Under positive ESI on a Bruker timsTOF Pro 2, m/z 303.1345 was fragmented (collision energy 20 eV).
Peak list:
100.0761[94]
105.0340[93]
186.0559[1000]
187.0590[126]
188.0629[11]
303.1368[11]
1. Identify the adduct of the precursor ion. [M+H]+
2. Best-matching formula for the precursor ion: C16H19N2O4+
3. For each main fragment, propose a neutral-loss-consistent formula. 186.0559 C11H8NO2+, 100.0761 C5H10NO+
4. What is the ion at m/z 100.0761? C5H10NO+
5. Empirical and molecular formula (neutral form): C16H18N2O4
6. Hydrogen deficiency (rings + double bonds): 9
7. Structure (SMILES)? Cc1noc(-c2ccccc2)c1C(=O)OCCC(=O)N(C)C
8. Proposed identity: 2-(dimethylcarbamoyl)ethyl 3-methyl-5-phenyl-1,2-oxazole-4-carboxylate
